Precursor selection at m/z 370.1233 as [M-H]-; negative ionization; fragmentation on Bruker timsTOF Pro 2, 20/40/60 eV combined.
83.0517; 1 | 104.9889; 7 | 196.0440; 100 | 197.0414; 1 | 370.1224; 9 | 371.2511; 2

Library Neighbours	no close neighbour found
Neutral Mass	371.1304
Candidate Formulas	C19H21N3O3S (+0.6 ppm), C18H23ClFNO4 (+1.6 ppm), C14H28Cl2N3O2P (+2.6 ppm), C17H26NO4PS (-3.9 ppm), C11H22FN5O6S (+8.3 ppm); 92 CHNOPSFCl formulas within 10 ppm
Formula	C19H21N3O3S
Fragments	196.0440 C9H10NO2S-, 104.9889 C2H3NO2S-
Smiles	CCc1ccc(-c2noc(C(C)NS(=O)(=O)Cc3ccccc3)n2)cc1
